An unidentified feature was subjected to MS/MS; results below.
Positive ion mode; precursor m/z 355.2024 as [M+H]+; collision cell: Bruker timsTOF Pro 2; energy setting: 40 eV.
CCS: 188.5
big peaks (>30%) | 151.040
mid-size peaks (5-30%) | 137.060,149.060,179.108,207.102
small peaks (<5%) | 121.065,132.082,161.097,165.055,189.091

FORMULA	C21H26N2O3
GROUPS	amide; methoxy; benzene ring; pyridine
SMILES	COc1ccc(C(=O)NCC2(c3ccccn3)CC2)c(OCC(C)C)c1
